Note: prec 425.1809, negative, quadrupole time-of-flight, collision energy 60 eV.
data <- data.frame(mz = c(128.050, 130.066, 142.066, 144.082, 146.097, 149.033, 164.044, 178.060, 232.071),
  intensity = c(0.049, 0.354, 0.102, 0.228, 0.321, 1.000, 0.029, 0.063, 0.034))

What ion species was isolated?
[M+HCOO]-
Empirical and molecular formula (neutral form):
C19H23F3N4O
Major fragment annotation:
232.071 C9H9F3N3O-; 178.060 C6H7F3N3-; 149.033 C5H4F3N2-; 146.097 C10H12N-; 144.082 C10H10N-; 142.066 C10H8N-; 130.066 C9H8N-; 128.050 C9H6N-
Putative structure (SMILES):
CC1CCc2ccccc2N1CCC(=O)NCc1cn(C)nc1C(F)(F)F
